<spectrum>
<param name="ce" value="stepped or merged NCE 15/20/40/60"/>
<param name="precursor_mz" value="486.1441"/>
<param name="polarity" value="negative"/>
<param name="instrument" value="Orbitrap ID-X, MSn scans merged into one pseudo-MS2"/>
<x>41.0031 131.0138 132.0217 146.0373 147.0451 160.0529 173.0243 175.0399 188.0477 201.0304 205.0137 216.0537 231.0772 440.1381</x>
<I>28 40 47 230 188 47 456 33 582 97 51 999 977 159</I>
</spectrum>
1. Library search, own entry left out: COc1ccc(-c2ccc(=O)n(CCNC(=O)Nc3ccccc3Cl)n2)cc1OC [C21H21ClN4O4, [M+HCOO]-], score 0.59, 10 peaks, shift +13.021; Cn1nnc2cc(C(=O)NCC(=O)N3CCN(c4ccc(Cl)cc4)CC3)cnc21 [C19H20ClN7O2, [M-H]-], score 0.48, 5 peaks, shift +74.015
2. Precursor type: [M+HCOO]-
3. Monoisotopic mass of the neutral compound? 441.1455
4. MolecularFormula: C23H24ClN3O4
5. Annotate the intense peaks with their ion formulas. 440.1381 C23H23ClN3O4-; 231.0772 C12H11N2O3-
6. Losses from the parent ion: CH2O2 (formic acid from the adduct) to 440.1381
7. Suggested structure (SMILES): COc1ccc(-c2ccc(=O)n(CCCC(=O)Nc3cccc(Cl)c3C)n2)cc1OC
